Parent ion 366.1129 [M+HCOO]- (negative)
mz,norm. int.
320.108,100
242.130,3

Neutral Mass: 321.1147
Candidate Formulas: C15H19N3O3S (0.0 ppm), C11H23F3NO2PS (+2.4 ppm), C10H14F3N7O2 (-4.4 ppm), C8H22ClFN5O3P (+4.4 ppm); 26 CHNOPSFCl formulas within 5 ppm
Formula: C15H19N3O3S
Fragments: 320.108 C15H18N3O3S-
Neutral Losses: CH2O2 (formic acid from the adduct) to 320.108
Rdbe: 8
Groups: amide; sulfonamide; benzene ring; indole; piperidine
Smiles: CS(=O)(=O)N1CCCC(NC(=O)c2cc3ccccc3[nH]2)C1
Name: N-(1-methanesulfonylpiperidin-3-yl)-1H-indole-2-carboxamide
Instrument: Orbitrap ID-X
Collision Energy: NCE 20
